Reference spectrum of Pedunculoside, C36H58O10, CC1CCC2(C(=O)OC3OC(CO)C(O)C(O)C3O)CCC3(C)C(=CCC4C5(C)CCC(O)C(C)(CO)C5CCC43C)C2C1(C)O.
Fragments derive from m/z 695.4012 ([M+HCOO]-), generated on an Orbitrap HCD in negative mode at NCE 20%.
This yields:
# Mass,Relative intensity,Annotation
487.3429,1.00,C30H47O5-
207.0500,0.22,
695.4019,0.14,
649.3940,0.05,C36H57O10-
